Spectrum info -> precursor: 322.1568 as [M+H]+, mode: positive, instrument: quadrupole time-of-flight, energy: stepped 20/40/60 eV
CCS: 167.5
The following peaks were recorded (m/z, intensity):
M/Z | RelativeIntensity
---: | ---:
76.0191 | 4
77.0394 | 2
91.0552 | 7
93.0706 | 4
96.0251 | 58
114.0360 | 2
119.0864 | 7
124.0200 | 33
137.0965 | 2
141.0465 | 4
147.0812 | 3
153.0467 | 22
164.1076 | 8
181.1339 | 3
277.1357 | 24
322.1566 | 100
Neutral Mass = 321.1489
Precursor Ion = C16H21FN3O3+
Fragments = 277.1357 C15H18FN2O2+; 153.0467 C7H6FN2O+; 141.0465 C6H6FN2O+; 124.0200 C6H3FNO+; 96.0251 C5H3FN+
Neutral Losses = CH3NO (formamide (or NH3 + CO)) to 277.1357
Formula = C16H20FN3O3
Rdbe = 8
Groups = amide, pyridine, piperidine, aryl fluoride
Smiles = NC(=O)C1CCC(C2CCN(C(=O)c3ccc(F)cn3)CC2)O1
